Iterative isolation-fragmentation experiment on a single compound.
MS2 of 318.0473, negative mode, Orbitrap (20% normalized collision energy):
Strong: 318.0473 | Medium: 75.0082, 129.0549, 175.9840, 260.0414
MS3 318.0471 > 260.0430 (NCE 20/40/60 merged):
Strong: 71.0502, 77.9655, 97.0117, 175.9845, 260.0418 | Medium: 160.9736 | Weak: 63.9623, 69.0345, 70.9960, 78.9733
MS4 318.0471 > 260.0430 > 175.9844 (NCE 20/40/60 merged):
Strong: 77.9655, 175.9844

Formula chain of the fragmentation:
C12H16NO5S2- -(C2H2O2)-> C10H14NO3S2- -(C5H8O)-> C5H6NO2S2-
1. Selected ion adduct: [M-H]-
2. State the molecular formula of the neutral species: C12H17NO5S2
3. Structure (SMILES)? Cc1ccsc1S(=O)(=O)N1CCC(OCC(=O)O)CC1
